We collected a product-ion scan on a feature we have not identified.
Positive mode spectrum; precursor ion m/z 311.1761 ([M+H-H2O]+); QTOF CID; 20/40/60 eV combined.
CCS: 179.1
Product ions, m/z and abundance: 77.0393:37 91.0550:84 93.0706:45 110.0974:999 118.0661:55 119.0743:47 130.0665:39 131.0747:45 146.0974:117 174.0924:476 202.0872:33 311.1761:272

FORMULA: C19H24N2O3
SMILES: O=C(Cc1cccc(N2CCCC2=O)c1)N1CCC(O)(C2CC2)C1
NAME: 1-{3-[2-(3-cyclopropyl-3-hydroxypyrrolidin-1-yl)-2-oxoethyl]phenyl}pyrrolidin-2-one
